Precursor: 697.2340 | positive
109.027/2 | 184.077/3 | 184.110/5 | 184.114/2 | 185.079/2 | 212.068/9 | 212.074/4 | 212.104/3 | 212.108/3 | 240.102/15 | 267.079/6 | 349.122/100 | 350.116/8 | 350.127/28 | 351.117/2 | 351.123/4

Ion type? [2M+H]+. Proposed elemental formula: C17H20N2O4S. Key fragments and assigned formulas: 349.122 C17H21N2O4S+; 267.079 C12H15N2O3S+; 240.102 C15H14NO2+; 212.108 C14H14NO+; 212.074 C10H14NO2S+. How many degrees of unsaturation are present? 9. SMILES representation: Cc1ccoc1C(=O)N1CCCc2ccc(S(=O)(=O)N(C)C)cc21. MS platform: Bruker timsTOF Pro 2. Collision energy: 20/40/60 eV combined. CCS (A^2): 249.2.
